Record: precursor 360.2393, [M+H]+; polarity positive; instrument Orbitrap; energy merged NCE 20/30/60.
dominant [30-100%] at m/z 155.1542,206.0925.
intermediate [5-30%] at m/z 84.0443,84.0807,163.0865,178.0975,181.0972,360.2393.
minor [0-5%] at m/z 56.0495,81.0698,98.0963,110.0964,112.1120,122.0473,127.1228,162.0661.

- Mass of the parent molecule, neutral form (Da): 359.2321
- Calculated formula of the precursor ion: C19H30N5O2+
- Annotate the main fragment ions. 206.0925 C10H12N3O2+; 178.0975 C9H12N3O+; 155.1542 C9H19N2+; 84.0807 C5H10N+; 84.0443 C4H6NO+
- Calculated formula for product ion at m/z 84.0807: C5H10N+
- Which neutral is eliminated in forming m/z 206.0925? C9H18N2
- Formula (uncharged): C19H29N5O2
- double_bond_equivalents: 8
- What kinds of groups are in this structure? tertiary amine, aniline nitrogen, urea, pyridine, morpholine, pyrrolidine
- Structure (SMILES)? CCN1CCC2CCC(C1)N2C(=O)Nc1ccc(N2CCOCC2)cn1
